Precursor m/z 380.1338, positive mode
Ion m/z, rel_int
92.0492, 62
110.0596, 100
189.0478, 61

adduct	[M+H-H2O]+
formula	C20H20FN5OS
smiles	Cc1cccc(NCC2CCCN2C(=O)c2csc(-c3ncccc3F)n2)n1
instrument	Orbitrap ID-X
collision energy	NCE 60%
